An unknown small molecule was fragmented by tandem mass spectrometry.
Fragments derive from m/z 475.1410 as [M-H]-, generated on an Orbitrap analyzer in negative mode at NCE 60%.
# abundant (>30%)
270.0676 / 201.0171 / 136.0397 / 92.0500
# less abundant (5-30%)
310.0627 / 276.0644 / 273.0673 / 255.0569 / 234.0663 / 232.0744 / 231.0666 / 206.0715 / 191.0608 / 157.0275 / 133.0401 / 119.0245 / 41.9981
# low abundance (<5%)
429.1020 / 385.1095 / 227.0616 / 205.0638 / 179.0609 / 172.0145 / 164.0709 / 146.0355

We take [M-H]-, so the intact neutral weighs 475.1410 + 1.0073 = 476.1483 Da.
Accurate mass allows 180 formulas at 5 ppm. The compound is C25H21FN4O5 (-2.8 ppm, 17 rings plus double bonds).
Observed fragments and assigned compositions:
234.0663 C14H8N3O-, loss of C11H12FNO4
206.0715 C13H8N3-, loss of C12H12FNO5
201.0171 C9H3N3O3-, loss of C16H17FNO2
136.0397 C7H6NO2-, loss of C18H14FN3O3
92.0500 C6H6N-, loss of C19H14FN3O5
Possible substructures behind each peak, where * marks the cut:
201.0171 *C(=O)Cn1c(=O)n(*)c(=O)c2ncccc21
136.0397 *Nc1ccccc1C(=O)O*
92.0500 *Nc1ccccc1*
The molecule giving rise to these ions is CCOC(=O)c1ccccc1NC(=O)Cn1c(=O)n(Cc2ccc(F)cc2)c(=O)c2ncccc21 (C25H21FN4O5).
